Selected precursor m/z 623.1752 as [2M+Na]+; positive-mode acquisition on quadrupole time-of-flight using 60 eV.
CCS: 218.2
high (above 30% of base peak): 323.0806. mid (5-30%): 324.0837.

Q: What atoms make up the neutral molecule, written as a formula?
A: C13H14F2N2O4
Q: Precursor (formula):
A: C26H28F4N4NaO8+
